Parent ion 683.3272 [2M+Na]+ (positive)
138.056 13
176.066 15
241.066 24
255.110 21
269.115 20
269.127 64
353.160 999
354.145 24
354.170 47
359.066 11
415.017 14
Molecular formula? C17H22N4O3. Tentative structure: CCC(=O)Nc1cccc(C(=O)NC(c2nc(C)no2)C(C)C)c1. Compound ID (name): N-[2-methyl-1-(3-methyl-1,2,4-oxadiazol-5-yl)propyl]-3-propanamidobenzamide. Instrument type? Bruker timsTOF Pro 2. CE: 60 eV. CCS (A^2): 246.8.
